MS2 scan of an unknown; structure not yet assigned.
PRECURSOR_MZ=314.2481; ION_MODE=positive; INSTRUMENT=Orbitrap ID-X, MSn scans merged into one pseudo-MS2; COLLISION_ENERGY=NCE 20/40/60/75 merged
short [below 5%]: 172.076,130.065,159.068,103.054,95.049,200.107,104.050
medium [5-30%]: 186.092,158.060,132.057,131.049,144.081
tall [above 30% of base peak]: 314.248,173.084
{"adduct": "[M+H]+", "formula": "C21H31NO", "smiles": "CCCCCCCCCCCc1cc(=O)c2ccccc2n1C", "name": "1-Methyl-2-undecylquinolin-4(1H)-one", "reported_from": "Tetradium ruticarpum"}
